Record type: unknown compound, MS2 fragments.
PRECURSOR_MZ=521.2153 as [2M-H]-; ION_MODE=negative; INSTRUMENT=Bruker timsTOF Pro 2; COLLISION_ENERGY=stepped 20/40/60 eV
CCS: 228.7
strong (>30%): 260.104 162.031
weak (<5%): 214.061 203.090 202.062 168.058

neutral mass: 261.1113
precursor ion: C26H29N6O6-
fragments: 260.104 C13H14N3O3-, 214.061 C11H8N3O2-, 162.031 C7H4N3O2-
formula: C13H15N3O3
rdbe: 8
groups: methoxy, pyridine
smiles: COCC(C)=CCn1c(-c2ccncc2)noc1=O
